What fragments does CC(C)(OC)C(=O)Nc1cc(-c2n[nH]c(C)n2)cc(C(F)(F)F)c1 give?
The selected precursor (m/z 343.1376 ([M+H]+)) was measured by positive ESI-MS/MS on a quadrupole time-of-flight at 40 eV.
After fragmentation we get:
strong (>30%): 283.1172 [C13H14F3N4+]
medium (5-30%): 255.1015 296.0880 311.1121 [C14H14F3N4O+]
weak (<5%): 73.0654 [C4H9O+] 228.0999 243.0863 [C10H10F3N4+] 244.0704 267.0870 293.1015 [C14H12F3N4+] 295.0805 [C13H10F3N4O+]
